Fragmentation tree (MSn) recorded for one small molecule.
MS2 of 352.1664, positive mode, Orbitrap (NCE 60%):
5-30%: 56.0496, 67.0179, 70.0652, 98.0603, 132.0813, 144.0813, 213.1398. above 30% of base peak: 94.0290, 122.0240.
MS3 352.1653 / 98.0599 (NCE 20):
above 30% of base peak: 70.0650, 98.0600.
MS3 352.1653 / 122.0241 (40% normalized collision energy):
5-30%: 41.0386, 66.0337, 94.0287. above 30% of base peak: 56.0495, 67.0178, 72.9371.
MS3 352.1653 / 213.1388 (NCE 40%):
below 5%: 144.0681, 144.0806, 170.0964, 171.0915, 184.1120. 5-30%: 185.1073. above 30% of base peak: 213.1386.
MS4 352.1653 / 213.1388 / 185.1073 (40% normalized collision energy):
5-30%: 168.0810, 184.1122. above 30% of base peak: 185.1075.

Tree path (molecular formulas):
C20H22N3O3+, minus C15H14N2O2 gives C5H8NO+
C20H22N3O3+, minus C14H18N2O gives C6H4NO2+
C20H22N3O3+, minus C6H5NO3 gives C14H17N2+, minus C2H4 gives C12H13N2+
Q: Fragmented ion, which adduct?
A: [M+H]+
Q: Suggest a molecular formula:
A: C20H21N3O3
Q: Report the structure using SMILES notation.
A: O=C1CCCN1CCC1CN(C(=O)c2cc[nH]c(=O)c2)c2ccccc21
